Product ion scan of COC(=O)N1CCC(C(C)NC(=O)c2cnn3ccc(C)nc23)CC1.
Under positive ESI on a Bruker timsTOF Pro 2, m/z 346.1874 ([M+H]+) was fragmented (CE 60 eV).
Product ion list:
78.035:4[C5H4N+]  105.046:17  132.057:22[C7H6N3+]  160.051:100[C8H6N3O+]
CCS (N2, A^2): 179.4
